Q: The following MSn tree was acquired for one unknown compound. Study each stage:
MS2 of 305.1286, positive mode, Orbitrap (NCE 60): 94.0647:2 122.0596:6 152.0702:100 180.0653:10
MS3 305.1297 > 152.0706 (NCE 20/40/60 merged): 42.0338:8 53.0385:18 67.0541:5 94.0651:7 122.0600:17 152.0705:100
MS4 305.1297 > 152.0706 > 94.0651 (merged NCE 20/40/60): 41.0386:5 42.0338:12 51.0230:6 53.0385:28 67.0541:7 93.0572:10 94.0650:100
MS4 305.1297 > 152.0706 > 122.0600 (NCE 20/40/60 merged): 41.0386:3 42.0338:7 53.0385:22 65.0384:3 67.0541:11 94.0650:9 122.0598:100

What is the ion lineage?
C16H18FN2O3+ -(C8H8FNO)-> C8H10NO2+ -(C2H2O2)-> C6H8N+
C16H18FN2O3+ -(C8H8FNO)-> C8H10NO2+ -(CH2O)-> C7H8NO+
So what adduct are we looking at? [M+H]+
Molecular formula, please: C16H17FN2O3
Molecular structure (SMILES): Cc1c(OCC(=O)NCc2ccccc2F)c(=O)ccn1C
Identity: 2-((1,2-dimethyl-4-oxo-1,4-dihydropyridin-3-yl)oxy)-N-(2-fluorobenzyl)acetamide
